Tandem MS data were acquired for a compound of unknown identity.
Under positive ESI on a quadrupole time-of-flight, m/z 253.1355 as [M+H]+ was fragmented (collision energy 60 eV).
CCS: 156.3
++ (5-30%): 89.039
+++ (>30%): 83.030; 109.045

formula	C13H17FN2O2
smiles	CC1CN(Cc2ccccc2F)CC(C(N)=O)O1
